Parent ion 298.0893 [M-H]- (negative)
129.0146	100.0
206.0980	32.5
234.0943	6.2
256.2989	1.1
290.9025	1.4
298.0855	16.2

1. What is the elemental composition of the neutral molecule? C14H15F2NO4
2. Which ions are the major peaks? 206.0980 C12H13FNO-
3. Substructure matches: carboxylic acid, amide, benzene ring, piperidine, aryl fluoride
4. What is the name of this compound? 1-[2-(2,4-difluorophenoxy)acetyl]piperidine-3-carboxylic acid
5. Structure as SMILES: c1cc(OCC(=O)N2CCCC(C(=O)O)C2)c(F)cc1F
6. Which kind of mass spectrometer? Bruker timsTOF Pro 2
7. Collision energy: 20 eV
8. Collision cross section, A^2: 175.0
